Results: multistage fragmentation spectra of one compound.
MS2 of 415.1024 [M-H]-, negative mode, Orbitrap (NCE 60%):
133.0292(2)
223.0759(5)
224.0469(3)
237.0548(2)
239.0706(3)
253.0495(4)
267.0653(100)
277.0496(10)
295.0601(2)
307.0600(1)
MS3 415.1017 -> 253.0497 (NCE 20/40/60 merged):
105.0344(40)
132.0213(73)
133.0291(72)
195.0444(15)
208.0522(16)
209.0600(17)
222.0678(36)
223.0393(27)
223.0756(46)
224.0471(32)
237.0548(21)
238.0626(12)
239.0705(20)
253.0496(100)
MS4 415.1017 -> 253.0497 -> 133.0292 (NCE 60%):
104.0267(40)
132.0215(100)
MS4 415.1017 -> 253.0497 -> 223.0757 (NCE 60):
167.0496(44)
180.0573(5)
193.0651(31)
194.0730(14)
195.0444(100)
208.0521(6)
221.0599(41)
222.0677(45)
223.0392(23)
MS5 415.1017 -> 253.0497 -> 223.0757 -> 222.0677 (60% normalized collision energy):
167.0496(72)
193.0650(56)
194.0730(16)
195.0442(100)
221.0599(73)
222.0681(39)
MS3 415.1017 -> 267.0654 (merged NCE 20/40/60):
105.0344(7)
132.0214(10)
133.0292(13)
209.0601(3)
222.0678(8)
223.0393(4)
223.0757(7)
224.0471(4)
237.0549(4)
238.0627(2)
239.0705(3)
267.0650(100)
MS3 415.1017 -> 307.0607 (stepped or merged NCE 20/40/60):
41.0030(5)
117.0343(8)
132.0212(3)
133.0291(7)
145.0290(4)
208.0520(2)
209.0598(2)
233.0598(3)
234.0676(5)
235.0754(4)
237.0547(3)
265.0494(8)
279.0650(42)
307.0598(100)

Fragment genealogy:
C21H19O9- -(C6H10O5)-> C15H9O4- -(C7H4O2)-> C8H5O2-
C21H19O9- -(C5H8O5)-> C16H11O4-
C21H19O9- -(C3H8O4)-> C18H11O5-
formula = C21H20O9
class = Isoflavonoids / Isoflavonoid C-glycosides
smiles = O=c1c(-c2ccc(O)cc2)coc2c(C3OC(CO)C(O)C(O)C3O)c(O)ccc12
name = Puerarin
reported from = Pueraria montana, Pueraria tuberosa, Pueraria edulis and others
